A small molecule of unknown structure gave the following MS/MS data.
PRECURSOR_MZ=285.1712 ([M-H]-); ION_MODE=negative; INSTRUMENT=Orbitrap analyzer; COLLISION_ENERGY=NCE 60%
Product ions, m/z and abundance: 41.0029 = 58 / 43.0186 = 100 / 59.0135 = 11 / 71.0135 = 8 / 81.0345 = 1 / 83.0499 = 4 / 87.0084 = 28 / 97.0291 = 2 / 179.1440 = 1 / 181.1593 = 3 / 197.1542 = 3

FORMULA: C15H26O5
SMILES: CCCCCC=CCCCC(C(=O)O)C(O)CC(=O)O
